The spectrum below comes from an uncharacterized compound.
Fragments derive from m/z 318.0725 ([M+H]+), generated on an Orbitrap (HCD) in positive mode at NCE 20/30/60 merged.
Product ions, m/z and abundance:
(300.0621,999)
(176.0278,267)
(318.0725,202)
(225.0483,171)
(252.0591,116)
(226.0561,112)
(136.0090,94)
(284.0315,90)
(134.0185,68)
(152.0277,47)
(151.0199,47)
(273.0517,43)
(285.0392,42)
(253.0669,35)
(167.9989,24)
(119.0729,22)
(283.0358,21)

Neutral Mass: 317.0657
Neutral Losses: H2O (water) to 300.0621
Formula: C15H15N3OS2
Groups: alcohol; aniline nitrogen; thioether; benzene ring; thiophene; pyrimidine
Smiles: CSc1ccc(C(O)CNc2ncnc3ccsc23)cc1
